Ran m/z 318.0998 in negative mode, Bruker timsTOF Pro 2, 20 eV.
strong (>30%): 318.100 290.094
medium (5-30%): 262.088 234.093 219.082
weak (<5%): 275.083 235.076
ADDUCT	[M-H]-
FORMULA	C17H13N5O2
PRECURSOR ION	C17H12N5O2-
SMILES	Cc1cccc2cc(C(=O)Nc3cccc(-c4nnn[nH]4)c3)oc12
